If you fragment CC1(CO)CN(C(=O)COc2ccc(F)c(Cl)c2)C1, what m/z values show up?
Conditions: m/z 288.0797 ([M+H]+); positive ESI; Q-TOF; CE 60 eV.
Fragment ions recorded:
strong (>30%): 95.030 [C6H4F+] 108.984 [C6H2Cl+] 110.998 [C6H4Cl+] 128.991 [C6H3ClF+]
medium (5-30%): 73.007 [C6H+] 81.035 86.060 [C4H8NO+] 96.057 [C6H8O+] 157.025 159.002 [C7H5ClFO+]
